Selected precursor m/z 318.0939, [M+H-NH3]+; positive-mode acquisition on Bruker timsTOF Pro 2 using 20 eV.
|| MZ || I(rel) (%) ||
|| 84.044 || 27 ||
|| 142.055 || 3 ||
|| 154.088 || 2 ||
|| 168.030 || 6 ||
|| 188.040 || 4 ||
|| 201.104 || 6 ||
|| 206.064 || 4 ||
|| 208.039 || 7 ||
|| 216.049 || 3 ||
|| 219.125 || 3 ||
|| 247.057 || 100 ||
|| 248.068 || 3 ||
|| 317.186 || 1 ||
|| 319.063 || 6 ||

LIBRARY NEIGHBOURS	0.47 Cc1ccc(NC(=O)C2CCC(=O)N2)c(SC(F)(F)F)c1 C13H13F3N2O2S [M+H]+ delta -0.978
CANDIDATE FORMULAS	C17H16F2N2O3 (+0.8 ppm), C14H20ClF5O (+2.7 ppm), C15H21F2O4P (-4.1 ppm), C16H21ClF2O3 (-4.7 ppm), C17H19ClF4 (+6.1 ppm); 76 CHNOPSFCl formulas within 10 ppm
FORMULA	C17H16F2N2O3
FRAGMENTS	247.057 C14H9F2O2+, 84.044 C4H6NO+
SMILES	CC(NC(=O)c1ccc(F)c(COc2ccc(F)cc2)c1)C(N)=O
